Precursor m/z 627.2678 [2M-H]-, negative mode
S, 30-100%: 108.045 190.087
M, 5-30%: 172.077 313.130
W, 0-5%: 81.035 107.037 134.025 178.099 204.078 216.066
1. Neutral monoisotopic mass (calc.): 314.1379
2. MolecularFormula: C16H18N4O3
3. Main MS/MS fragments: 313.130 C16H17N4O3-, 190.087 C11H12NO2-, 178.099 C9H12N3O-, 172.077 C11H10NO-, 108.045 C6H6NO-
4. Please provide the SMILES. Cn1cc(N2CC(C(=O)Nc3ccccc3O)CCC2=O)cn1
5. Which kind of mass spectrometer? Bruker timsTOF Pro 2
6. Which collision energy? 60 eV
7. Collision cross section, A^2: 233.1
